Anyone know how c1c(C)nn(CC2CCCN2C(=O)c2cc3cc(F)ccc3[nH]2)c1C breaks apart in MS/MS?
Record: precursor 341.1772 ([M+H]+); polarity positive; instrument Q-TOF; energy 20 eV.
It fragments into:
84.081[2]; 146.097[9]; 180.150[18]; 206.130[3]; 245.109[100]; 341.178[66]
Collision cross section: 184.2
